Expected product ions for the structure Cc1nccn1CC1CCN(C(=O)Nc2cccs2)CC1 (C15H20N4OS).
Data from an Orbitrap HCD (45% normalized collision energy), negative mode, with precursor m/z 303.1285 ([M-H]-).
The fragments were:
Mass: 50.0030; 64.0187; 80.9798; 81.0452; 95.9907; 96.9986; 98.0064; 123.9856; 303.1285
relative abundance: 5; 6; 15; 100; 28; 40; 4; 31; 29
